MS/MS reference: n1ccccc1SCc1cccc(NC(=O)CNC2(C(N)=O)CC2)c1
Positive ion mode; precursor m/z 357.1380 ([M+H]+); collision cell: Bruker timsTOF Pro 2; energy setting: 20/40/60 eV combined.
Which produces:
106.0657 | 79
144.0811 | 65
173.1078 | 37
201.1027 | 71
217.0799 | 100
255.0592 | 33
312.1174 | 99
357.1388 | 51
